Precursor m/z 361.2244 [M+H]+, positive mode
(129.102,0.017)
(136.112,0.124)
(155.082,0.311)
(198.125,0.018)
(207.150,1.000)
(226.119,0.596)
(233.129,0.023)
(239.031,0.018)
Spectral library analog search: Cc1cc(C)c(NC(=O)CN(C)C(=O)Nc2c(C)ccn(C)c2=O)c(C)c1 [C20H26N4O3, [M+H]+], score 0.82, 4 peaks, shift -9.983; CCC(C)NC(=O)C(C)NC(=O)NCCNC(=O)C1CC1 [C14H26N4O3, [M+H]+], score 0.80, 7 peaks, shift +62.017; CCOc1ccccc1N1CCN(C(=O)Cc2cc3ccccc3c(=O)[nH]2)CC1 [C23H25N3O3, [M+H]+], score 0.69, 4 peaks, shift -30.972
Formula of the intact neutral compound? C19H28N4O3
Product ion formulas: 226.119 C10H16N3O3+; 207.150 C12H19N2O+; 155.082 C7H11N2O2+; 136.112 C9H14N+
In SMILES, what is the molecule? Cc1cc(C)c(NC(=O)CN(C)C(=O)NC2CCCCNC2=O)c(C)c1
MS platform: Bruker timsTOF Pro 2
Energy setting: 20 eV
CCS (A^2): 192.8
